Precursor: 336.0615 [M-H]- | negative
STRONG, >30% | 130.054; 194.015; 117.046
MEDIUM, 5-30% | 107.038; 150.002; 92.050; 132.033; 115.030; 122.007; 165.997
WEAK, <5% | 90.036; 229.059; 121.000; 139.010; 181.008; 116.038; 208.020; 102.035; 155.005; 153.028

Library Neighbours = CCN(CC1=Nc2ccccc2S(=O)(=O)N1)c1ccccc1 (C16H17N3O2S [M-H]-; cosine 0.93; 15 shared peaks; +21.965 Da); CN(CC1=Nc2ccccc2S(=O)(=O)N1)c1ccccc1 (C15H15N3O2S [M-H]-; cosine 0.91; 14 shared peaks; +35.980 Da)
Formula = C15H13F2N3O2S
Fragments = 150.002 C7H4NOS-, 130.054 C8H6N2-, 117.046 C7H5N2-
Groups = aniline nitrogen, sulfonamide, benzene ring, aryl fluoride
Smiles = CN(CC1=Nc2ccccc2S(=O)(=O)N1)c1ccc(F)c(F)c1
Name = 3-{[(3,4-difluorophenyl)(methyl)amino]methyl}-2H-1lambda6,2,4-benzothiadiazine-1,1-dione
Instrument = Bruker timsTOF Pro 2
Collision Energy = 60 eV
Ccs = 172.5
